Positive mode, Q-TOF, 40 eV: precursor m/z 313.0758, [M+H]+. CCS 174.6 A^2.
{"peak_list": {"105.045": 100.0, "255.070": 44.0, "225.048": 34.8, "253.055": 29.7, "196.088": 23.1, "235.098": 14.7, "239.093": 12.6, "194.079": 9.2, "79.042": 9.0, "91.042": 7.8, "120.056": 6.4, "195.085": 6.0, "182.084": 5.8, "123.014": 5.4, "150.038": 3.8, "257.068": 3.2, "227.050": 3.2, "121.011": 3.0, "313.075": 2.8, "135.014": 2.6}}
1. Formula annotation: C15H12N4O2S
2. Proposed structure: O=C(O)CSc1nnc(-c2ccncc2)n1-c1ccccc1
